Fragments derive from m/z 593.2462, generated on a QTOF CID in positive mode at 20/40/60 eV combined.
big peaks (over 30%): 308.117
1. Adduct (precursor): [2M+Na]+
2. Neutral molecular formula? C16H16FN3O
